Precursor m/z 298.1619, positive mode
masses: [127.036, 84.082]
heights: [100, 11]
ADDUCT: [M+H]+
FORMULA: C16H21F2NO2
PRECURSOR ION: C16H22F2NO2+
SMILES: COCC1CCC1NC(=O)CCCc1cc(F)ccc1F
INSTRUMENT: Bruker timsTOF Pro 2
COLLISION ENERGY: 40 eV
CCS: 164.4
